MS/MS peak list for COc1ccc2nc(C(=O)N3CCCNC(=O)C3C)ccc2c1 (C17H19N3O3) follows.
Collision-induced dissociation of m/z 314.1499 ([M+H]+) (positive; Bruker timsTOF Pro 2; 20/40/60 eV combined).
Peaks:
84.0815 (8), 115.0421 (4), 143.0374 (6), 158.0606 (94), 185.0721 (4), 186.0564 (17), 215.0823 (11), 229.0976 (9), 243.1141 (35), 270.1610 (9), 286.1559 (35), 314.1505 (100)
